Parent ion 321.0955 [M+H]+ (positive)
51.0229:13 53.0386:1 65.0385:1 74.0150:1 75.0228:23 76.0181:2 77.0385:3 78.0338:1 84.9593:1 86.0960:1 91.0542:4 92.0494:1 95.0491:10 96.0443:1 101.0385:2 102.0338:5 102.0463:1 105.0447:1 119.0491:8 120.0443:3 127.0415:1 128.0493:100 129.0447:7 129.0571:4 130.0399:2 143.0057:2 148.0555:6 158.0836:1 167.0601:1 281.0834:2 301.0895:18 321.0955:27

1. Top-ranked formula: C15H11F3N4O
2. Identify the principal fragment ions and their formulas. 301.0895 C15H11F2N4O+, 128.0493 C9H6N+, 77.0385 C6H5+
3. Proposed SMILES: Cn1cc(NC(=O)c2ccc3ncccc3c2)c(C(F)(F)F)n1
4. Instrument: Orbitrap ID-X, MSn scans merged into one pseudo-MS2
5. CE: stepped or merged NCE 20/40/45/60
